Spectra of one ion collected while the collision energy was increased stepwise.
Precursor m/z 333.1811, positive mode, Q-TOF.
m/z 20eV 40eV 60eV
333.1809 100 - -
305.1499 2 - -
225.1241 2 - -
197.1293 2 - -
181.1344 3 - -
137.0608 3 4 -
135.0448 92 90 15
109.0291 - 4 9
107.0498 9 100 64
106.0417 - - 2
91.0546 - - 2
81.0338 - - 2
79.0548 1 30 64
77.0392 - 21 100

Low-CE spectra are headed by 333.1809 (C18H25N2O4+); high-CE spectra are headed by 77.0392 (C6H5+).
Adduct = [M+H]+
Fragments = 135.0448 C8H7O2+, 107.0498 C7H7O+, 79.0548 C6H7+, 77.0392 C6H5+
Formula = C18H24N2O4
Smiles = NC(=O)C1CCOC1C1CCN(C(=O)c2ccoc2C2CC2)CC1
